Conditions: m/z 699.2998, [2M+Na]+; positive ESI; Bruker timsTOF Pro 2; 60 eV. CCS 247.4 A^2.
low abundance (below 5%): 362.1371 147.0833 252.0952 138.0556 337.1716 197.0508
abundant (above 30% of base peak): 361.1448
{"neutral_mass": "338.1543", "precursor_ion": "C38H38F2N8NaO2+", "formula": "C19H19FN4O", "groups": "amide, nitrile, benzene ring, pyridine, aryl fluoride", "smiles": "CN(CC(=O)N(Cc1ccccc1F)C1CC1)c1ccc(C#N)cn1"}
